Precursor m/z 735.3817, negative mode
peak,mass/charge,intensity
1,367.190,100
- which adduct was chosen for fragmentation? [2M-H]-
- Molecular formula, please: C19H24N6O2
- Can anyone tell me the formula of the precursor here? C38H47N12O4-
- Note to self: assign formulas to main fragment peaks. 367.190 C19H23N6O2-
- Instrument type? Bruker timsTOF Pro 2
- Energy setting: 20 eV
- Collision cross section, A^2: 272.7
